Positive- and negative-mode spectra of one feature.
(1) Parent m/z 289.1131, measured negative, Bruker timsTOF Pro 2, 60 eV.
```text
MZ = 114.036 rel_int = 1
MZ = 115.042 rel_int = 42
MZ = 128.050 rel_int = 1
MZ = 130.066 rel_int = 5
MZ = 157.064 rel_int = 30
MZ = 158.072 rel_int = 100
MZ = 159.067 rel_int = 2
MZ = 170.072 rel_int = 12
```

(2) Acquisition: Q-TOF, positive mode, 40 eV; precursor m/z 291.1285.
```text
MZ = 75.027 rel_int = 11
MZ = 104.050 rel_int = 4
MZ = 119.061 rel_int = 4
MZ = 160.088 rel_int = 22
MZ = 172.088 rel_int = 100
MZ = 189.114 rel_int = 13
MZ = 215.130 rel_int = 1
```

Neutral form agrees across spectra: 290.1204 from 289.1131 as [M-H]-, 290.1212 from 291.1285 as [M+H]+.
{"formula": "C14H18N4OS", "fragments": "from the [M-H]- precursor, 170.072 C10H8N3-; 158.072 C9H8N3-", "smiles": "CSC(C)C(=O)NCCc1nc(-c2ccccc2)n[nH]1", "name": "2-(methylsulfanyl)-N-[2-(3-phenyl-1H-1,2,4-triazol-5-yl)ethyl]propanamide"}
